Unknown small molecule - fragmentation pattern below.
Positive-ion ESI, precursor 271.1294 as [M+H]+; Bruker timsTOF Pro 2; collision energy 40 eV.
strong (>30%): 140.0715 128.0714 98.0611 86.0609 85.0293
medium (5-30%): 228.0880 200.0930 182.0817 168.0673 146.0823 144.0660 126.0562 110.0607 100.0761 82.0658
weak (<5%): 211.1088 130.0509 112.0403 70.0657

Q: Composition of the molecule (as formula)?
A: C12H18N2O5
Q: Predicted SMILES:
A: CN1CC(C(=O)N2CCOC(CC(=O)O)C2)CC1=O
